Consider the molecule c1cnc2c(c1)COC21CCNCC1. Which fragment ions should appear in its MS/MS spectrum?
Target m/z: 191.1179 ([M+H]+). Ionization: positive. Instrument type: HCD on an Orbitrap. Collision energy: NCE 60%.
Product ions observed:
162.0913(100) [C10H12NO+]
147.0677(41) [C9H9NO+]
146.0599(22) [C9H8NO+]
144.0806(37) [C10H10N+]
134.0598(12) [C8H8NO+]
119.0727(18) [C8H9N+]
118.0648(12) [C8H8N+]
106.0648(7) [C7H8N+]
